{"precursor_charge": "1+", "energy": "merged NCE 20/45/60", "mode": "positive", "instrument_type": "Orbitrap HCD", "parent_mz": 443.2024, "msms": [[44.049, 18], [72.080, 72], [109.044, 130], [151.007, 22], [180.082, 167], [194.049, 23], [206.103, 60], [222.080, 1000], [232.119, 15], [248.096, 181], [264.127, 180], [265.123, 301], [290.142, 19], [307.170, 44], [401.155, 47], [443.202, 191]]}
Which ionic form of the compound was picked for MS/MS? [M+H]+. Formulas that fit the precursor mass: C22H27FN6OS (0.0 ppm), C16H26F4N6O4 (-0.1 ppm), C21H29ClF2N4O2 (+0.9 ppm), C16H32ClF5N4S (-1.2 ppm), C19H34ClF2N2O3P (-2.8 ppm); 89 CHNOPSFCl formulas within 5 ppm. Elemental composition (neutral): C22H27FN6OS. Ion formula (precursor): C22H28FN6OS+. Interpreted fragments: 265.123 C11H17N6S+, 248.096 C11H14N5S+, 222.080 C9H12N5S+. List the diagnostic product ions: 109.044 = fluorobenzyl. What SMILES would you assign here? CC(C)Sc1nc(N2CCCC2)c2cnn(CCNC(=O)Cc3ccc(F)cc3)c2n1.
